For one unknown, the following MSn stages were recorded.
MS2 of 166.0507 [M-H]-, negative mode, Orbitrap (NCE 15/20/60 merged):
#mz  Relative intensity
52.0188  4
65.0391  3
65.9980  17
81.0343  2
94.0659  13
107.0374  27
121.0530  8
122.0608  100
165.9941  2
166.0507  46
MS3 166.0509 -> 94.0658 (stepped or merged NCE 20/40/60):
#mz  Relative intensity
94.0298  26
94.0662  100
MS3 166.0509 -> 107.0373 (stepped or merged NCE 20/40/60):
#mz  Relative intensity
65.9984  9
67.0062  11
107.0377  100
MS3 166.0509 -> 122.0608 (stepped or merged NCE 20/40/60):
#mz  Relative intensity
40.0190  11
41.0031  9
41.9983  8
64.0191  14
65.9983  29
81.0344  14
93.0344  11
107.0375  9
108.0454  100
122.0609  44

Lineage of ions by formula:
C8H8NO3- -(C2O3)-> C6H8N-
C8H8NO3- -(C2H3O2)-> C6H5NO-
C8H8NO3- -(CO2)-> C7H8NO-
formula	C8H9NO3
smiles	Cc1noc(C2CC2)c1C(=O)O
